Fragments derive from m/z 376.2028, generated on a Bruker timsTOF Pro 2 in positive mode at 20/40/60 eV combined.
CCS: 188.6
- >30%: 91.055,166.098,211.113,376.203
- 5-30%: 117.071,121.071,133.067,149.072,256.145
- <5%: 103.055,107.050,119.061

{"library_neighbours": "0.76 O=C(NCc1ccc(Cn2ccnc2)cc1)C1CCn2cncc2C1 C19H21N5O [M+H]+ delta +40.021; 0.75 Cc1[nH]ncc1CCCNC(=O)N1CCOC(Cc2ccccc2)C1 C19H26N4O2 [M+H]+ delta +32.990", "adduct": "[M+H]+", "neutral_mass": "375.1947", "formula": "C23H25N3O2", "diagnostic_ions": "91.055 = benzyl/tropylium", "smiles": "C(C)(NC(=O)C1CC1c1cnn(C)c1)c1cccc(OCc2ccccc2)c1"}
